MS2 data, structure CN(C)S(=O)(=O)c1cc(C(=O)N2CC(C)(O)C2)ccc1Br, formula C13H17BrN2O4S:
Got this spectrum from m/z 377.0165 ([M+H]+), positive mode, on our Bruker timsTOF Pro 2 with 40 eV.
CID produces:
Large (above 30% of base peak): m/z 289.948 / 246.907 / 182.944 / 120.021 / 104.026 / 103.018
Medium (5-30%): m/z 212.948 / 210.950 / 198.939 / 181.937 / 167.988
CCS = 178.6
